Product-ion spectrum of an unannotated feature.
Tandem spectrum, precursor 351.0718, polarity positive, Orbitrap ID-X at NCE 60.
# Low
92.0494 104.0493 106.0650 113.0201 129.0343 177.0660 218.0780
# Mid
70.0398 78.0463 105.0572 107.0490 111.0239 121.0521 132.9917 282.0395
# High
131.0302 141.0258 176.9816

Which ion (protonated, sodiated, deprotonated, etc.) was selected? [M+H]+
Which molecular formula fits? C15H12F2N4O2S
Anyone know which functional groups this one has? aniline nitrogen; sulfonamide; benzene ring; aryl fluoride
Elucidated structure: c1(F)cc(F)cc(S(=O)(=O)Nc2ccc(Cn3cncn3)cc2)c1
Best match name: 3,5-DIFLUORO-N-{4-[(1H-1,2,4-TRIAZOL-1-YL)METHYL]PHENYL}BENZENE-1-SULFONAMIDE
